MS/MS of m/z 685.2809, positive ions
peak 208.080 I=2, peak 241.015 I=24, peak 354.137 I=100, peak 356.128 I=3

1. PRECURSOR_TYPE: [2M+Na]+
2. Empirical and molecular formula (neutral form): C16H21N5OS
3. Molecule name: 1-(2,6-dimethylpiperidin-1-yl)-2-{[5-(pyridin-2-yl)-1H-1,2,4-triazol-3-yl]sulfanyl}ethan-1-one
4. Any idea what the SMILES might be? CC1CCCC(C)N1C(=O)CSc1n[nH]c(-c2ccccn2)n1
5. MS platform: Bruker timsTOF Pro 2
6. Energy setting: 60 eV
7. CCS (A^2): 253.9
